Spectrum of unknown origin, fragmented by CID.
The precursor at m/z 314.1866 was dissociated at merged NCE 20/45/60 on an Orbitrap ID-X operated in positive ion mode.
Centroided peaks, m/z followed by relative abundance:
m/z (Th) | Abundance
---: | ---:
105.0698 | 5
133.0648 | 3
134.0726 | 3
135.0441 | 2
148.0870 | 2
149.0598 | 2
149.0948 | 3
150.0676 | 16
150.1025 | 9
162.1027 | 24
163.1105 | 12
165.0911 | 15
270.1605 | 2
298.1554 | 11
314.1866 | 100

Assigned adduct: [M+H]+. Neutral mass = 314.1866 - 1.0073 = 313.1793 Da.
For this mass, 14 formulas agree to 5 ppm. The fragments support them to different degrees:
C18H23N3O2 +0.9 ppm, 100%
C11H23N9S -1.2 ppm, 88%
C8H21F2N9O2 +2.2 ppm, 83%
C15H24FN3O3 -2.7 ppm, 100%
Result: C18H23N3O2 (+0.9 ppm, RDBE 9). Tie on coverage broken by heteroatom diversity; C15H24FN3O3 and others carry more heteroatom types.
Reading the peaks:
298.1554 C17H20N3O2+, loss of CH4
165.0911 C10H13O2+, loss of C8H11N3
163.1105 C9H13N3+, loss of C9H11O2
162.1027 C9H12N3+, loss of C9H12O2
150.1025 C8H12N3+, loss of C10H12O2
150.0676 C9H10O2+, loss of C9H14N3
105.0698 C8H9+, loss of C10H15N3O2
Fragment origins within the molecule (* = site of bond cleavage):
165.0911 *CCc1ccc(OC)c(OC)c1
163.1105 *CNc1nc(C)nc2c1CCC2
162.1027 *CNc1nc(C)nc2c1CCC2
150.1025 *Nc1nc(C)nc2c1CCC2
The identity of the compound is COc1ccc(CCNc2nc(C)nc3c2CCC3)cc1OC, formula C18H23N3O2.
